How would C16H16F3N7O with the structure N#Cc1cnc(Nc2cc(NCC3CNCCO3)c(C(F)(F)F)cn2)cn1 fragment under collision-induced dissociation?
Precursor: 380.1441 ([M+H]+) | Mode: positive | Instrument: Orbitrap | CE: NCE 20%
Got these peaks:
56.0494 4 C3H6N+
70.0650 2 C4H8N+
86.0599 20 C4H8NO+
255.0789 6 C12H8FN6+
275.0852 34 C12H9F2N6+
320.1254 21 C16H14N7O+
340.1314 19 C16H15FN7O+
360.1376 43 C16H16F2N7O+
380.1440 100 C16H17F3N7O+
